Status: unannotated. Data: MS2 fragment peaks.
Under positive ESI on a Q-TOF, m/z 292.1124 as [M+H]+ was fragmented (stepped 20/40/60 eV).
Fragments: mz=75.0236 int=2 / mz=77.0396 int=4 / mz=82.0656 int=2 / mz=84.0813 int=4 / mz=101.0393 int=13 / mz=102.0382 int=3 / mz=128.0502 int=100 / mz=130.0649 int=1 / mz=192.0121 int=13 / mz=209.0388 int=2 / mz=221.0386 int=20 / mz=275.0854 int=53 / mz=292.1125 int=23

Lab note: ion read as [M+H]+, so M = 292.1124 - 1.0073 = 291.1051 Da.
36 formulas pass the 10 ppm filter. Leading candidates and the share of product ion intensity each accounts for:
C22H13N +1.1 ppm, 92%
C12H11F2N7 +2.5 ppm, 92%
C14H17N3O2S +3.4 ppm, 100%
C7H20ClFN5O2P +8.3 ppm, 97%
C16H18ClNO2 +8.6 ppm, 92%
C14H17N3O2S explains m/z 102.0382 as C4H8NS+, a fragment for which C7H20ClFN5O2P has no subformula.
Fragment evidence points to C14H17N3O2S; deviation +3.4 ppm, 8 rings plus double bonds.
Subformula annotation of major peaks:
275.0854 C14H15N2O2S+, loss of ammonia (H3N)
221.0386 C10H9N2O2S+, loss of C4H9N
192.0121 C9H6NO2S+, loss of C5H12N2
128.0502 C9H6N+, loss of C5H12N2O2S
84.0813 C5H10N+, loss of C9H8N2O2S
This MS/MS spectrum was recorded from NCC1CCCN1S(=O)(=O)c1cccc2ncccc12, which has the formula C14H17N3O2S.
